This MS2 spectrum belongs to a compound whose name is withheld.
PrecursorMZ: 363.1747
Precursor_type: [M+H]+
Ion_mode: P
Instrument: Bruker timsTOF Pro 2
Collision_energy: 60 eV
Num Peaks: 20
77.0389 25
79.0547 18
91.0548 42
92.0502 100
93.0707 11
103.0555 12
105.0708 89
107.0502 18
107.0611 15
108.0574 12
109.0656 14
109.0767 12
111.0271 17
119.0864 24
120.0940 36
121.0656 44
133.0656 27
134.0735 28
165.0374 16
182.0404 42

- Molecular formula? C19H26N2O3S
- What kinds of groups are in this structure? sulfonamide, benzene ring, pyridine
- Propose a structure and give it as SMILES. CCCOc1cc(C)c(C(C)C)cc1S(=O)(=O)NCc1ccccn1
- Compound: 4-methyl-5-(propan-2-yl)-2-propoxy-N-[(pyridin-2-yl)methyl]benzene-1-sulfonamide
